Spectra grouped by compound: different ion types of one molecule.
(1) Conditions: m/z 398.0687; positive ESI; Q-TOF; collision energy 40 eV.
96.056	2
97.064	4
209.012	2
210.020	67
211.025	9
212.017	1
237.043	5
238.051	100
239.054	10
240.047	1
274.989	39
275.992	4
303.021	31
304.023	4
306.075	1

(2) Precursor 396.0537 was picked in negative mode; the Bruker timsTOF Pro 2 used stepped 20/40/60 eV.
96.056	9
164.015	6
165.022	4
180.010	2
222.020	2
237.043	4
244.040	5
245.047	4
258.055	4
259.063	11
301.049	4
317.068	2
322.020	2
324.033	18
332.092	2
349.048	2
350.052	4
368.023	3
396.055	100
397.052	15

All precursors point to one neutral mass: 397.0614 from 398.0687 as [M+H]+; 397.0610 from 396.0537 as [M-H]-.
Formula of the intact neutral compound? C15H16ClN5O4S. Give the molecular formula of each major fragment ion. from the [M+H]+ precursor, 303.021 C11H12ClN2O4S+, 274.989 C9H8ClN2O4S+, 237.043 C11H10ClN2O2+. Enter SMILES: CCOC(=O)c1c(Cl)c2ncc(S(=O)(=O)Nc3ccnn3C)cc2n1C.
